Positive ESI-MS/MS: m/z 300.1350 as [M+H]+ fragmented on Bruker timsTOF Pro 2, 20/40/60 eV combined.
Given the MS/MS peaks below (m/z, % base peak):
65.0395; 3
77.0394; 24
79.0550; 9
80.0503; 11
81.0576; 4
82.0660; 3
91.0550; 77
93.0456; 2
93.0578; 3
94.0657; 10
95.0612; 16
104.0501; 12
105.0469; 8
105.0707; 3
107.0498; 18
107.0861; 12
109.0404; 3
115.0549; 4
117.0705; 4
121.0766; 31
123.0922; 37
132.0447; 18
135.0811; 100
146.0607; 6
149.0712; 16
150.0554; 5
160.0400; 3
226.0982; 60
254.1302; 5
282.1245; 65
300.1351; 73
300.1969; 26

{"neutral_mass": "299.1270", "formula": "C16H17N3O3", "rdbe": "10", "smiles": "Cc1ccc(NC(=O)c2c(C3CC3)cnn2C)cc1C(=O)O", "name": "5-(4-cyclopropyl-1-methyl-1H-pyrazole-5-amido)-2-methylbenzoic acid"}
